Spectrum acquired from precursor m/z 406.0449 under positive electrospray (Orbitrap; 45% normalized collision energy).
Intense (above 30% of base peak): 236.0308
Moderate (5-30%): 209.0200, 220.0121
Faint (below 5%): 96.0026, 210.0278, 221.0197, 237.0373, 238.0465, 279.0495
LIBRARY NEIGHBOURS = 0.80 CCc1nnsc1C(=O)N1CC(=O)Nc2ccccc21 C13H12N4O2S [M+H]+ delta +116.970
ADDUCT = [M+H]+
CANDIDATE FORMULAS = C18H16ClN3O2S2 (+0.9 ppm), C17H16N3O3PS2 (+1.4 ppm), C16H12N3O8P (+3.5 ppm), C16H12F5N3S2 (-4.1 ppm); 117 CHNOPSFCl formulas within 5 ppm
FORMULA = C18H16ClN3O2S2
SMILES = s1cc(-c2nc3c(s2)CN(C(=O)COc2ccc(Cl)cc2)CC3)nc1C
NAME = GNF-Pf-2618
